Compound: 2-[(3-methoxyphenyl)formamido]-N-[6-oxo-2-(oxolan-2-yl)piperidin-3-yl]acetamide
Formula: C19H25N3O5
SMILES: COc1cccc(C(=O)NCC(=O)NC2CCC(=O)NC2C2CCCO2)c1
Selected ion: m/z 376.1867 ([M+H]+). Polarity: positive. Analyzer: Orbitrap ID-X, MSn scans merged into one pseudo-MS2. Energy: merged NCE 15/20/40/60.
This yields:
strong (>30%): 84.0443 [C4H6NO+] 125.0594 [C7H9O2+] 135.0438 [C8H7O2+] 185.1284 [C9H17N2O2+]
medium (5-30%): 41.0386 [C3H5+] 56.0494 [C3H6N+] 71.0490 [C4H7O+] 85.0647 [C5H9O+] 95.0489 [C6H7O+] 98.0599 [C5H8NO+] 168.1019 [C9H14NO2+] 192.0655 [C10H10NO3+] 358.1757 [C19H24N3O4+] 376.1860 [C19H26N3O5+]
weak (<5%): 43.0542 [C3H7+] 77.0385 [C6H5+] 92.0255 [C6H4O+] 107.0490 [C7H7O+] 121.0647 [C8H9O+] 123.0802 [C8H11O+]
